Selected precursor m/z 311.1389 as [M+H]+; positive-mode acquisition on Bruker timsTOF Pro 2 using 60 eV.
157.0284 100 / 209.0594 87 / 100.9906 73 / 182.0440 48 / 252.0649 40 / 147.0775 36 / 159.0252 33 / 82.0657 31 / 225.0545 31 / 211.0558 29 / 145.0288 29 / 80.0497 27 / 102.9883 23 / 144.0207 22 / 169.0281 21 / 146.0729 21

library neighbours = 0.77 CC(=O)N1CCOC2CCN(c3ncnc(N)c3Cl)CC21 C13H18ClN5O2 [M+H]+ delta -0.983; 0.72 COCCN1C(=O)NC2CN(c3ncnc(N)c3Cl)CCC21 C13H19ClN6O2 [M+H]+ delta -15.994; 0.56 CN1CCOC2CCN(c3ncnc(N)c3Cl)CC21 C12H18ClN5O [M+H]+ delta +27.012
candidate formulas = C13H19ClN6O (+2.4 ppm), C12H19N6O2P (+2.9 ppm), C13H21F3N2OS (-3.4 ppm), C12H20F2N2O5 (-7.8 ppm), C10H19FN4O6 (+8.9 ppm); 41 CHNOPSFCl formulas within 10 ppm
formula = C13H19ClN6O
precursor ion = C13H20ClN6O+
fragments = 252.0649 C10H11ClN5O+, 225.0545 C9H10ClN4O+, 209.0594 C9H10ClN4+, 169.0281 C6H6ClN4+, 157.0284 C5H6ClN4+, 145.0288 C4H6ClN4+, 82.0657 C5H8N+, 80.0497 C5H6N+
smiles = CC(C)N1C(=O)NC2CN(c3ncnc(N)c3Cl)CCC21
